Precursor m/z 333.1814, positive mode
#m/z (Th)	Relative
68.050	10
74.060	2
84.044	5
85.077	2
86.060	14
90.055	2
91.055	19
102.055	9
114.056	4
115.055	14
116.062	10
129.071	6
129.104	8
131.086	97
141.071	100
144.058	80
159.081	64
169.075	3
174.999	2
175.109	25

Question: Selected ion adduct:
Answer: [M+H]+
Question: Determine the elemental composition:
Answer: C18H24N2O4
Question: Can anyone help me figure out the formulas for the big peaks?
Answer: 175.109 C7H15N2O3+; 159.081 C11H11O+; 144.058 C10H8O+; 141.071 C11H9+; 131.086 C10H11+; 115.055 C9H7+; 91.055 C7H7+; 86.060 C4H8NO+
Question: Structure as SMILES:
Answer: C1(O)CN(C(=O)C2CC2c2ccccc2C)CC1N(C)CC(=O)O
Question: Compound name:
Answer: 2-{[(4R)-4-hydroxy-1-[2-(2-methylphenyl)cyclopropanecarbonyl]pyrrolidin-3-yl](methyl)amino}acetic acid
Question: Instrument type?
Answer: Bruker timsTOF Pro 2
Question: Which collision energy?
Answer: 40 eV
Question: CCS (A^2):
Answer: 180.9
